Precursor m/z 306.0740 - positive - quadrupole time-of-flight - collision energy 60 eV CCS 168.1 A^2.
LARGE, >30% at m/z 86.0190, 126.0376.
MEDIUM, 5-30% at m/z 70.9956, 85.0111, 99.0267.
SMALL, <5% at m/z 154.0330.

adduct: [M+H]+
formula: C14H15N3OS2
smiles: Cc1nc(Cn2cnc3sc(C)c(C)c3c2=O)sc1C
